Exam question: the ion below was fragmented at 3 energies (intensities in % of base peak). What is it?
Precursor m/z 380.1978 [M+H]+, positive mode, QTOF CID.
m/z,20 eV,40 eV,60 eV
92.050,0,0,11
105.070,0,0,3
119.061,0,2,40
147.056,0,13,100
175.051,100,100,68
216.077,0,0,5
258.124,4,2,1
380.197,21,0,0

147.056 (C8H7N2O+) becomes the base peak at high energy, while 175.051 (C9H7N2O2+) holds that role at low energy.
Q: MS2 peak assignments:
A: 175.051 C9H7N2O2+, 147.056 C8H7N2O+, 119.061 C7H7N2+, 92.050 C6H6N+
Q: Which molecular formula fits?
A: C22H25N3O3
Q: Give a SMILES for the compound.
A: Cc1cccc(C)c1OC1CCN(C(=O)c2ccc3c(c2)[nH]c(=O)n3C)CC1
Q: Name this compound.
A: 5-[4-(2,6-dimethylphenoxy)piperidine-1-carbonyl]-1-methyl-2,3-dihydro-1H-1,3-benzodiazol-2-one
